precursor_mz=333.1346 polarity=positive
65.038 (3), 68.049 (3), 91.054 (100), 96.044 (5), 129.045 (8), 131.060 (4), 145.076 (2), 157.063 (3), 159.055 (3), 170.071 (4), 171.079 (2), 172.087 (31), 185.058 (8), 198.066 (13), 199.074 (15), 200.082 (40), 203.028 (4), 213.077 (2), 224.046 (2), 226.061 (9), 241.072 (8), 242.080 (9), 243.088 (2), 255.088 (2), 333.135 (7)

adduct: [M+H]+
neutral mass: 332.1273
formula: C19H16N4O2
fragments: 200.082 C11H10N3O+; 199.074 C11H9N3O+; 198.066 C11H8N3O+; 172.087 C10H10N3+; 91.054 C7H7+
smiles: n1c2c(cc(C(=O)NCc3ccccc3)n2C)c(=O)n2ccccc12
instrument: Orbitrap ID-X
collision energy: NCE 60
